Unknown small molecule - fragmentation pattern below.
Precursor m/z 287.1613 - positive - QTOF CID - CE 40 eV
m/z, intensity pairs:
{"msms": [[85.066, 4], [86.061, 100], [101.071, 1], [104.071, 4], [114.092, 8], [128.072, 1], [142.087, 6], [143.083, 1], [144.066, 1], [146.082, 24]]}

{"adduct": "[M+H]+", "formula": "C13H22N2O5", "smiles": "CC(C)(C)C(=O)NCC(=O)N1CCOCC1CC(=O)O"}
